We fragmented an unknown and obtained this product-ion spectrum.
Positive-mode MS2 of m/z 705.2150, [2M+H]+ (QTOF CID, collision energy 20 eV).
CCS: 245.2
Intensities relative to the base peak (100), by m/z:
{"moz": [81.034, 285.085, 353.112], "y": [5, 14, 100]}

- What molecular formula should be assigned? C17H15F3N2O3
- Compound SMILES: O=C(Nc1cccc(C(F)(F)F)c1)C1CC(=O)N(Cc2ccco2)C1
